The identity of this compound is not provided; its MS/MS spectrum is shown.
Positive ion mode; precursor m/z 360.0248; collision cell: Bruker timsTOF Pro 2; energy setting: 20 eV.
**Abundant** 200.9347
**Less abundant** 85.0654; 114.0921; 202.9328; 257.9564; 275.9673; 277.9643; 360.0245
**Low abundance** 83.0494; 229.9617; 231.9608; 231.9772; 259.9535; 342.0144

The [M+H]+ assignment implies a neutral mass of 360.0248 - 1.0073 = 359.0175 Da.
Allowing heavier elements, C14H15BrFNO4 fits at +1.9 ppm (RDBE 7).
Consistent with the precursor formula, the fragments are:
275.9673 C9H8BrFNO3+, loss of C5H8O
257.9564 C9H6BrFNO2+, loss of C5H10O2
200.9347 C7H3BrFO+, loss of C7H13NO3
114.0921 C6H12NO+, loss of C8H4BrFO3
85.0654 C5H9O+, loss of C9H7BrFNO3
Substructures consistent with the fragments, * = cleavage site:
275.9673 *N(CC(=O)O)C(=O)c1cc(F)ccc1Br
257.9564 *C(=O)CN(*)C(=O)c1cc(F)ccc1Br
200.9347 *C(=O)c1cc(F)ccc1Br
114.0921 *CN(*)C1CCOCC1
The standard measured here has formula C14H15BrFNO4 and structure O=C(O)CN(C(=O)c1cc(F)ccc1Br)C1CCOCC1.
